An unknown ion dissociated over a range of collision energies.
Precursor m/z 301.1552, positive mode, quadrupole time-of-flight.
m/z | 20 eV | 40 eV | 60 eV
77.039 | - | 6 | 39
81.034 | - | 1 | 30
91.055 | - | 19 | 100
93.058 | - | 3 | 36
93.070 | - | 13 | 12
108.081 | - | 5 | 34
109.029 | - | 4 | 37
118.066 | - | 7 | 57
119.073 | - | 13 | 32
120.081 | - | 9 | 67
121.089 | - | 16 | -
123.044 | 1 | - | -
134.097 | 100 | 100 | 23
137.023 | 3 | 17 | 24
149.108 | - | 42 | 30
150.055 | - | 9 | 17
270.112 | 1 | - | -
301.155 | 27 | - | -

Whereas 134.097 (C9H12N+) is the most intense fragment under gentle conditions, 91.055 (C7H7+) prevails under harsh ones.
Q: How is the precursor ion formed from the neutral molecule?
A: [M+H]+
Q: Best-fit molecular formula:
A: C17H20N2O3
Q: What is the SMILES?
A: CN(Cc1cccc(N(C)C)c1)C(=O)c1cc(O)cc(O)c1
